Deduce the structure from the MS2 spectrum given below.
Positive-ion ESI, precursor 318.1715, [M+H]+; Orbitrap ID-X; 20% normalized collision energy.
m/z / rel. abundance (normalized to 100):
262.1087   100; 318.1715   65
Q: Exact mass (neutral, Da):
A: 317.1640
Q: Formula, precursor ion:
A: C19H20N5+
Q: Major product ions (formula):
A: 262.1087 C15H12N5+
Q: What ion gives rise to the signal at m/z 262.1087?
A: C15H12N5+
Q: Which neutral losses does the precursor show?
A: C4H8 (butene) to 262.1087
Q: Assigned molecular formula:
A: C19H19N5
Q: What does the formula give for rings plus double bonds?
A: 13
Q: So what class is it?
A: Naphthalenes
Q: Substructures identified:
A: benzene ring; pyrazole; pyrimidine
Q: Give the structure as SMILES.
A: CC(C)(C)n1nc(-c2cccc3ccccc23)c2c(N)ncnc21
